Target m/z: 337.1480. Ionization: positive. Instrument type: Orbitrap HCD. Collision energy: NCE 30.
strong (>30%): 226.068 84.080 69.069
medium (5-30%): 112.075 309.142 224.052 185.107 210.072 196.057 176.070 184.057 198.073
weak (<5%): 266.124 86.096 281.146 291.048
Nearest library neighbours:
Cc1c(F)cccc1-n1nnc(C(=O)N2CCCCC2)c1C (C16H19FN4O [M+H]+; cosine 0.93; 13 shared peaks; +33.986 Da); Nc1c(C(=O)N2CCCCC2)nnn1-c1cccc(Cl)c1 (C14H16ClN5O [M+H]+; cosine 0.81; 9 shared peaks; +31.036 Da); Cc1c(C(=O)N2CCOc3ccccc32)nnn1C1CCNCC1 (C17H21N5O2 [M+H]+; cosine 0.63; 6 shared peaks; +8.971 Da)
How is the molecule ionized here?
[M+H]+
Which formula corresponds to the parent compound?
C16H18F2N4O2
Identify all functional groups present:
amide; benzene ring; piperidine
Enter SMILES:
Cc1c(C(=O)N2CCCCC2)nnn1-c1ccc(OC(F)F)cc1
Identity:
[1-[4-(difluoromethoxy)phenyl]-5-methyltriazol-4-yl]-piperidin-1-ylmethanone
